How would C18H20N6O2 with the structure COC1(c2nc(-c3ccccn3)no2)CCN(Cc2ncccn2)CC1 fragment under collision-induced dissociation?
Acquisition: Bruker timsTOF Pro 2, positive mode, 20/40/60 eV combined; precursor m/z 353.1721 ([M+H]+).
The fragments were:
[[353.1727,1.00] [C18H21N6O2+],[122.0722,0.71] [C6H8N3+],[321.1472,0.22] [C17H17N6O+],[94.0545,0.15] [C5H6N2+],[200.0834,0.15] [C11H10N3O+],[172.0878,0.14] [C10H10N3+],[78.0351,0.09] [C5H4N+],[174.1034,0.08] [C10H12N3+],[93.0463,0.04] [C5H5N2+],[145.0771,0.03] [C9H9N2+],[206.1297,0.02] [C11H16N3O+],[155.0612,0.02] [C10H7N2+]]
